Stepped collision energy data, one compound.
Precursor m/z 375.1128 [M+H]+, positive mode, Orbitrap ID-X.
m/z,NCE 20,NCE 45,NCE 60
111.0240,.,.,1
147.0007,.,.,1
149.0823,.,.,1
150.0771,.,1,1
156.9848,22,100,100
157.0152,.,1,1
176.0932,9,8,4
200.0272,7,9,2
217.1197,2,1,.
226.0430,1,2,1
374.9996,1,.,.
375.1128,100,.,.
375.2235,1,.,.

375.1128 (C17H17ClFN6O+) dominates at low energy and 156.9848 (C7H3ClFO+) at high energy.
1. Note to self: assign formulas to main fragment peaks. 156.9848 C7H3ClFO+
2. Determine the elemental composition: C17H16ClFN6O
3. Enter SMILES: Cn1cnc2c(N3CCN(C(=O)c4ccc(Cl)cc4F)CC3)ncnc21
